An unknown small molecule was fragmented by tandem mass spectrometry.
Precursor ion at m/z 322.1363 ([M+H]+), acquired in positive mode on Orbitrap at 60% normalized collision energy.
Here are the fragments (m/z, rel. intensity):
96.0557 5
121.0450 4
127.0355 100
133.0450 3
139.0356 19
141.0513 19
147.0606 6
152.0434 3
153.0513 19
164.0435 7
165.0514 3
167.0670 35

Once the [M+H]+ adduct is accounted for, M = 322.1363 - 1.0073 = 321.1290 Da.
Formula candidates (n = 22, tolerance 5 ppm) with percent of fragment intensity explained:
C16H17F2N3O2 +0.4 ppm, 100%
C11H18ClF2N7 +3.1 ppm, 92%
C13H18F3N3O3 -3.1 ppm, 95%
C14H22F2NO3P -4.7 ppm, 93%
The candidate C16H17F2N3O2 wins on explained fragment intensity; error +0.4 ppm, RDBE 9.
Consistent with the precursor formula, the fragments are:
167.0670 C10H9F2+, loss of C6H9N3O2
153.0513 C9H7F2+, loss of C7H11N3O2
141.0513 C8H7F2+, loss of C8H11N3O2
139.0356 C8H5F2+, loss of C8H13N3O2
127.0355 C7H5F2+, loss of C9H13N3O2
So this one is 4-(2,4-difluorophenyl)-N-(1-methyl-1H-pyrazol-4-yl)oxane-4-carboxamide, C16H17F2N3O2, with SMILES Cn1cc(NC(=O)C2(c3ccc(F)cc3F)CCOCC2)cn1.
